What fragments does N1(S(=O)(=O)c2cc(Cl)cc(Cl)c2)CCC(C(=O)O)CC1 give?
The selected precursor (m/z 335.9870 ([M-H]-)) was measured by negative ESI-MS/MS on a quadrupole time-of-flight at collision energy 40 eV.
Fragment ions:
208.9239 999 C6H3Cl2O2S-
144.9614 830 C6H3Cl2-
223.9347 571 C6H4Cl2NO2S-
159.9722 385
291.9991 170 C11H12Cl2NO2S-
63.9625 64 O2S-
228.0350 57
